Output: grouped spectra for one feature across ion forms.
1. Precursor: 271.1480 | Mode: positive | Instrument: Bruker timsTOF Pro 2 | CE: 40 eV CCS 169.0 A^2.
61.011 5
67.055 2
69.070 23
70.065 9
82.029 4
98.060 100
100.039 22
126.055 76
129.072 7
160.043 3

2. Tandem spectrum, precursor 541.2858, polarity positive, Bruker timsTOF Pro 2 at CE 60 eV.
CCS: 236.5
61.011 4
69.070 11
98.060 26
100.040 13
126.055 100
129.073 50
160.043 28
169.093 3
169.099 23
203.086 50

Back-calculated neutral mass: 270.1407 from 271.1480 as [M+H]+; 270.1393 from 541.2858 as [2M+H]+.
Determine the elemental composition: C13H22N2O2S
Which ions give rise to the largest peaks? from the [2M+H]+ precursor, 160.043 C6H10NO2S+, 129.073 C7H13S+, 126.055 C6H8NO2+, 100.040 C4H6NO2+, 98.060 C5H8NO+
Inferred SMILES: C1C(C(=O)NCCSC2CCCC2)CC(=O)N1C
Name: N-[2-(cyclopentylsulfanyl)ethyl]-1-methyl-5-oxopyrrolidine-3-carboxamide
